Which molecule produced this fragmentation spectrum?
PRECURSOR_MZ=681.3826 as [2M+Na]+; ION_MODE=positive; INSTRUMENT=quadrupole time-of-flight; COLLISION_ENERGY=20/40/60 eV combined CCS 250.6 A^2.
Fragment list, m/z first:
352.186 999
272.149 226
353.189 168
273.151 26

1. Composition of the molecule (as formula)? C16H23N7O
2. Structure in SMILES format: CNC(=O)c1nc(C)c(C)c(N2CCC(NCc3cc[nH]n3)C2)n1
